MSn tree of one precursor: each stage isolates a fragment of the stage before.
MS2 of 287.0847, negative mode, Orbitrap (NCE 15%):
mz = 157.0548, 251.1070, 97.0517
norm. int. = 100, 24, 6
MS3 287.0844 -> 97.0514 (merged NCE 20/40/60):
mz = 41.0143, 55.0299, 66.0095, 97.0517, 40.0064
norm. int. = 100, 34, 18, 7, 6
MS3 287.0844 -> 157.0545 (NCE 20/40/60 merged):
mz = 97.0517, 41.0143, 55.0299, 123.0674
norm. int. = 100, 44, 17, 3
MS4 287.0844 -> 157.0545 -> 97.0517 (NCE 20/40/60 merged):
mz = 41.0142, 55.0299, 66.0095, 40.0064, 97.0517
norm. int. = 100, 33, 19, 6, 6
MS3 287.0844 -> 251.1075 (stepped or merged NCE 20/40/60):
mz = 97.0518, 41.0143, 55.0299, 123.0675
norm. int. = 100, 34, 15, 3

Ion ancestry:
C10H16ClN6S- -(C7H11ClN2S)-> C3H5N4-
C10H16ClN6S- -(ClH)-> C10H15N6S-
adduct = [M+Cl]-
formula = C10H16N6S
class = Imidazoles
name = cimetidine
smiles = CN=C(NC#N)NCCSCc1nc[nH]c1C
